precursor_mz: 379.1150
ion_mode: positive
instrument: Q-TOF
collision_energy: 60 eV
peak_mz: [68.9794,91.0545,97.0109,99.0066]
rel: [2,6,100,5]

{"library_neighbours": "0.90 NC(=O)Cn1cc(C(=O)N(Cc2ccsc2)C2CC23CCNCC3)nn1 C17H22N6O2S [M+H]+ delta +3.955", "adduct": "[M+H]+", "neutral_mass": "378.1072", "candidate_formulas": "C18H22N2O3S2 (+1.4 ppm), C14H18F3N4O3P (+2.3 ppm), C17H24ClFO4S (+2.5 ppm), C14H26F3O2PS2 (+3.5 ppm), C17H21F3O4S (-9.4 ppm); 149 CHNOPSFCl formulas within 10 ppm", "formula": "C18H22N2O3S2", "fragments": "97.0109 C5H5S+; 91.0545 C7H7+", "smiles": "Cc1ccc(S(=O)(=O)N2CCCC2C(=O)N(C)Cc2cccs2)cc1"}
